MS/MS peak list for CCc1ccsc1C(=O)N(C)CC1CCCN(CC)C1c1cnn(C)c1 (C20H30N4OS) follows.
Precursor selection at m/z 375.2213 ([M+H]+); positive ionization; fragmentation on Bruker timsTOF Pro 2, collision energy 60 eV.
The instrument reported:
# up to 5%
79.0549 [C6H7+], 93.0450 [C5H5N2+], 106.0655 [C7H8N+], 107.0732 [C7H9N+], 119.0608 [C7H7N2+], 121.0117 [C7H5S+]
# 5 to 30%
77.0389, 94.0656 [C6H8N+], 97.0109 [C5H5S+], 108.0811 [C7H10N+], 111.0267 [C6H7S+], 120.0683 [C7H8N2+], 135.0923 [C8H11N2+]
# over 30%
95.0613 [C5H7N2+], 139.0217 [C7H7OS+]
CCS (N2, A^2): 191.5
